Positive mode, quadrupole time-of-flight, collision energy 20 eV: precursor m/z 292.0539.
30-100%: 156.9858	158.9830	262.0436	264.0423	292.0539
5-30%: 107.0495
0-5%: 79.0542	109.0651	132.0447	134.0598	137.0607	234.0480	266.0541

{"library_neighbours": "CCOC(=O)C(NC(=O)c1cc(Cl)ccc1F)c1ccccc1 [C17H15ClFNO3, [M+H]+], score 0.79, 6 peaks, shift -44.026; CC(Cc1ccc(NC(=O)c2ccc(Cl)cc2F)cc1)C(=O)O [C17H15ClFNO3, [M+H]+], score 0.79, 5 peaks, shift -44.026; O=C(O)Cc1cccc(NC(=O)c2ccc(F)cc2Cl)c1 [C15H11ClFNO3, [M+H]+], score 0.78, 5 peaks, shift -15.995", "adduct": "[M+H-H2O]+", "formula": "C15H13ClFNO3", "neutral_losses": "CH2O (formaldehyde) to 262.0436", "groups": "amide, alcohol, methoxy, benzene ring, aryl fluoride, aryl chloride", "smiles": "COc1ccc(NC(=O)c2cccc(Cl)c2F)cc1CO", "name": "3-chloro-2-fluoro-N-[3-(hydroxymethyl)-4-methoxyphenyl]benzamide"}
